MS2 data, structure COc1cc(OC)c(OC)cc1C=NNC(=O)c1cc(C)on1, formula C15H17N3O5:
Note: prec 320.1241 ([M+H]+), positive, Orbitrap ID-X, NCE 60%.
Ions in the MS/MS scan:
m/z 109.0281, Int. 31
m/z 124.0515, Int. 20
m/z 128.0339, Int. 28
m/z 136.0391, Int. 20
m/z 150.0673, Int. 46 (C9H10O2+)
m/z 152.0465, Int. 39
m/z 164.0340, Int. 100
m/z 179.0573, Int. 46 (C9H9NO3+)
